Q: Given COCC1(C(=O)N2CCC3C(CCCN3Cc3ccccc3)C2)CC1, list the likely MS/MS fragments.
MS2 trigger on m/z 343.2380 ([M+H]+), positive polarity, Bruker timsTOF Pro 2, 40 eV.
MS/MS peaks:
30-100%: 91.0547
5-30%: 81.0341,96.0813,113.0604,122.0970
0-5%: 83.0498,110.0606,110.0971,123.1042,160.1124,221.1653,343.2386
